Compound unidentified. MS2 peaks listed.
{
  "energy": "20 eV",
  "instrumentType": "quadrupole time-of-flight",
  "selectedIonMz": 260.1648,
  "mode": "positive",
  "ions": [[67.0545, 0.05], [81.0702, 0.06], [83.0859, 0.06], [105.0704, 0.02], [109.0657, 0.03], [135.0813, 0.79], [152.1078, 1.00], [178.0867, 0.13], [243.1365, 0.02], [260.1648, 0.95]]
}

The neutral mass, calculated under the [M+H]+ assumption, is 260.1648 - 1.0073 = 259.1575 Da.
Within 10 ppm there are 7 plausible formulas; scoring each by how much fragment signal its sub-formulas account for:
C16H21NO2 +1.1 ppm, 100%
C9H21N7S -1.5 ppm, 98%
C9H18FN7O +7.1 ppm, 100%
Fragment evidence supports C16H21NO2 and C9H18FN7O equally; accepted formula C16H21NO2 at +1.1 ppm with RDBE 7.
Top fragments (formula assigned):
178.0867 C10H12NO2+, loss of C6H10
152.1078 C9H14NO+, loss of C7H8O
135.0813 C9H11O+, loss of C7H11NO
83.0859 C6H11+, loss of C10H11NO2
81.0702 C6H9+, loss of C10H13NO2
67.0545 C5H7+, loss of C11H15NO2
Substructure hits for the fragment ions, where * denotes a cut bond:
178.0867 *C(=O)NCCc1cccc(OC)c1
152.1078 *CCNC(=O)CC1C=CCC1
135.0813 *CCc1cccc(OC)c1
83.0859 *CC1C=CCC1
In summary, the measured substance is c1c(CCNC(=O)CC2C=CCC2)cccc1OC, of composition C16H21NO2.
